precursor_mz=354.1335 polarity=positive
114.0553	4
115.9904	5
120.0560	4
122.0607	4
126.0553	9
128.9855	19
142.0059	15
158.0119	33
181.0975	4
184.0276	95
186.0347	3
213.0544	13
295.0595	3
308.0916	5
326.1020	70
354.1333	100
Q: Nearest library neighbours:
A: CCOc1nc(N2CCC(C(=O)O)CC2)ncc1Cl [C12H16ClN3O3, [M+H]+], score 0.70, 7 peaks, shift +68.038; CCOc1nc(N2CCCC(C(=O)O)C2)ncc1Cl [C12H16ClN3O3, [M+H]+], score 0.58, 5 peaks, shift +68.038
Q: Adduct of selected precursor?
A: [M+H]+
Q: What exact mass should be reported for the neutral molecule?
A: 353.1255
Q: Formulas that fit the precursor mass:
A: C18H21F2NO2S (+0.3 ppm), C8H19F4N7O2S (+1.5 ppm), C15H20ClN5O3 (+2.1 ppm), C10H20ClF4N5O2 (+5.8 ppm), C16H20F5NS (+7.3 ppm); 77 CHNOPSFCl formulas within 10 ppm
Q: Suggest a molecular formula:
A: C15H20ClN5O3
Q: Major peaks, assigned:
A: 326.1020 C13H17ClN5O3+, 184.0276 C7H7ClN3O+, 158.0119 C5H5ClN3O+
Q: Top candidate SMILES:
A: N(C)C(=O)C1CC(=O)N(C2CN(c3ncc(Cl)c(OCC)n3)C2)C1
Q: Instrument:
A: Bruker timsTOF Pro 2
Q: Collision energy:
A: stepped 20/40/60 eV
Q: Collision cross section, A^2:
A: 182.7
